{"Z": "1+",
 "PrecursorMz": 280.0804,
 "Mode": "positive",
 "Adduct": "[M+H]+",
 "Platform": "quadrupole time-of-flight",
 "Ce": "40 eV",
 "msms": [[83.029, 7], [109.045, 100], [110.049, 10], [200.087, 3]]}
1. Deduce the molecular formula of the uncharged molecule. C14H14FNO2S
2. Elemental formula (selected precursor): C14H15FNO2S+
3. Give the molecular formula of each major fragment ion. 109.045 C7H6F+
4. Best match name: N-[(3-fluorophenyl)methyl]-3-methanesulfonylaniline
5. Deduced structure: CS(=O)(=O)c1cccc(NCc2cccc(F)c2)c1
